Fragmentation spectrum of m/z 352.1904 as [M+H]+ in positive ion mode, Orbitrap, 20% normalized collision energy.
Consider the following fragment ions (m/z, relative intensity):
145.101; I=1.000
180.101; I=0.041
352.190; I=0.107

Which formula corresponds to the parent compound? C22H25NO3
Functional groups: amide, benzene ring
Please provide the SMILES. CC(NC(=O)C1(c2ccccc2)CCCC1)C1COc2ccccc2O1
